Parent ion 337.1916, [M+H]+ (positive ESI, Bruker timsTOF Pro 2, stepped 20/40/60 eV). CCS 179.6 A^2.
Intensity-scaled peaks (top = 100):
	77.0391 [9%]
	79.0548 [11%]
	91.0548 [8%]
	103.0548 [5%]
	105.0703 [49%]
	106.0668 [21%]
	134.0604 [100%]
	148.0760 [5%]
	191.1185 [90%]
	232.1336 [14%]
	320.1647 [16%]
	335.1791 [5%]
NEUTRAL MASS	336.1838
NEUTRAL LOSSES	H3N (ammonia) to 320.1647
FORMULA	C21H24N2O2
GROUPS	amide; benzene ring
SMILES	CC(CC(=O)N(Cc1cccc(C(N)=O)c1)C1CC1)c1ccccc1
